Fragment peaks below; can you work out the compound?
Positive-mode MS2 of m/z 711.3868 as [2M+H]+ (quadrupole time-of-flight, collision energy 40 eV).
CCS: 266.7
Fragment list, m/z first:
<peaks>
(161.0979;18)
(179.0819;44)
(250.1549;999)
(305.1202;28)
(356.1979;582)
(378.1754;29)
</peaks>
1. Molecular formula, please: C20H25N3O3
2. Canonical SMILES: C(=O)(c1n[nH]c2c1CC(C)OC2C)N1Cc2ccccc2OC(C)(C)C1
